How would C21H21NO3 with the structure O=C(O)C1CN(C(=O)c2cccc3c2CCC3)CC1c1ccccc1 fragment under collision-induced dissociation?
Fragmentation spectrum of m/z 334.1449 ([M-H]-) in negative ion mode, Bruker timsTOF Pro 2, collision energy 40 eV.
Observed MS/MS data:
MZ,INTENSITY,ion
117.0709,100,C9H9-
160.0780,9,C10H10NO-
115.0554,5,C9H7-
